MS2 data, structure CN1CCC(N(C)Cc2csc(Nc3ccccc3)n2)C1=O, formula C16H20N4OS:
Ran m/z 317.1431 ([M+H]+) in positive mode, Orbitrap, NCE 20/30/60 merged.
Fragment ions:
tall (over 30%)	189.0480 [C10H9N2S+], 129.1020 [C6H13N2O+]
medium (5 to 30%)	317.1428 [C16H21N4OS+], 145.0758, 149.0166 [C7H5N2S+], 58.0649 [C3H8N+], 156.0679, 70.9947, 150.0244 [C7H6N2S+]
short (up to 5%)	162.0371, 130.0649, 219.0826, 104.0492, 119.0601
